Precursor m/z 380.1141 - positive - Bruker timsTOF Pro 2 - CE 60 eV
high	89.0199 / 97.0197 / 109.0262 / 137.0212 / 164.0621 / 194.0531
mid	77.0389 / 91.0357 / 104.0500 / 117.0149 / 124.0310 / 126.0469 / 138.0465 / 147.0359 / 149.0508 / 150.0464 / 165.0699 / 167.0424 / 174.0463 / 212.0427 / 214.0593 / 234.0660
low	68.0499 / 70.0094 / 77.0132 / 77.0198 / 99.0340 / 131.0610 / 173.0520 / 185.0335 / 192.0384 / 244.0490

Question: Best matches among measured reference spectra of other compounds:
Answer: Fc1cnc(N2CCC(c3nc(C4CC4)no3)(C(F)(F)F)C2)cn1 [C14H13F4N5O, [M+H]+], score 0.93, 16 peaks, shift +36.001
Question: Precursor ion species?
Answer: [M+H]+
Question: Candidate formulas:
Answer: C18H18FNO7 (+0.2 ppm), C13H15FN9O2P (-0.6 ppm), C11H26NO9PS (+0.6 ppm), C17H13F4N5O (+3.2 ppm); 127 CHNOPSFCl formulas within 10 ppm
Question: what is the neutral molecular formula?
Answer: C17H13F4N5O
Question: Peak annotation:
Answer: 109.0262 C4H4F3+, 97.0197 C4H2FN2+, 89.0199 C4H3F2+
Question: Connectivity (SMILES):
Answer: C1(c2nc(-c3ccccc3)no2)(C(F)(F)F)CCN(c2cnc(F)cn2)C1
